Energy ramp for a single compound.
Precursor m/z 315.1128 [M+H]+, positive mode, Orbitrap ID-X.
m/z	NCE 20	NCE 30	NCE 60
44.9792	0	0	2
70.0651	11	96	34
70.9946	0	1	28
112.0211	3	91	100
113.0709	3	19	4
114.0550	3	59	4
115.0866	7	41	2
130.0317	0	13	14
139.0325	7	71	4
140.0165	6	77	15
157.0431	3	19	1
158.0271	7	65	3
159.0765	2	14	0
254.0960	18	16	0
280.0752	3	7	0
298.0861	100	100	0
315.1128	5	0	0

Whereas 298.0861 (C12H16N3O4S+) is the most intense fragment under gentle conditions, 112.0211 (C5H6NS+) prevails under harsh ones.
Molecular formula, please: C12H18N4O4S. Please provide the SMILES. Cc1nc(CC(=O)NC(CCCNC(N)=O)C(=O)O)cs1.
